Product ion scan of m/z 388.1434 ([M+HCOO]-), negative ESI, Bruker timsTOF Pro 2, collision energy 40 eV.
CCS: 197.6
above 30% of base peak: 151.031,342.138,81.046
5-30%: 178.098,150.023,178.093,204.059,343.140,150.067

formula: C17H18FN5O2
fragments: 342.138 C17H17FN5O2-, 151.031 C7H4FN2O-, 81.046 C4H5N2-
groups: amide; benzene ring; piperidine; pyrazole; aryl fluoride
smiles: n1cc(C(=O)NC2CCN(c3nc4c(F)cccc4o3)CC2)cn1C
